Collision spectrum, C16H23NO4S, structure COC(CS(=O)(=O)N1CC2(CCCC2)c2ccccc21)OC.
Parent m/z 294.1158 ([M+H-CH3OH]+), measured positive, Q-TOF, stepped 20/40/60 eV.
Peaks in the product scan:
S [>30%]	130.0655 [C9H8N+] / 143.0733 [C10H9N+] / 171.1044 [C12H13N+] / 230.1544
M [5-30%]	106.0655 [C7H8N+] / 115.0546 [C9H7+] / 142.0654 [C10H8N+] / 156.0810 [C11H10N+] / 157.0882 / 168.0814 / 170.0965 [C12H12N+] / 198.1279
Collision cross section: 164.5
